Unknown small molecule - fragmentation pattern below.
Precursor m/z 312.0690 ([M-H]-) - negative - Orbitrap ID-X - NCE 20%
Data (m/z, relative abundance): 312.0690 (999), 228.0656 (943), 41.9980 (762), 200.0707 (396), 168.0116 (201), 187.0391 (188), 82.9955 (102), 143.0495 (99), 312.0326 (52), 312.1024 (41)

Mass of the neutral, [M-H]- basis: 312.0690 + 1.0073 = 313.0763 Da
Against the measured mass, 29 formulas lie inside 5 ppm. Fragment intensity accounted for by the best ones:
C14H13F2NO5 +0.3 ppm, 89%
C10H12FN7O2S +1.8 ppm, 93%
C17H15NO3S -3.2 ppm, 100%
C8H17FN5O3PS -3.5 ppm, 100%
C9H17ClFN5O2S -4.1 ppm, 100%
Coverage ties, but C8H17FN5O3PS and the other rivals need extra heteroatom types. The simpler C17H15NO3S is right (-3.2 ppm; RDBE 11).
Main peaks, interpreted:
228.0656 C13H10NO3-, loss of C4H4S
200.0707 C12H10NO2-, loss of C5H4OS
168.0116 C7H6NO2S-, loss of C10H8O
82.9955 C4H3S-, loss of C13H11NO3
41.9980 CNO-, loss of C16H14O2S; cyanate
Substructure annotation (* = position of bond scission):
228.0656 *C(=O)NCC(O)c1ccc(-c2ccco2)cc1
200.0707 *NCC(O)c1ccc(-c2ccco2)cc1
168.0116 *C(O)CNC(=O)c1cccs1
82.9955 *c1cccs1
The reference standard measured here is N-{2-[4-(furan-2-yl)phenyl]-2-hydroxyethyl}thiophene-2-carboxamide, C17H15NO3S, O=C(NCC(O)c1ccc(-c2ccco2)cc1)c1cccs1.
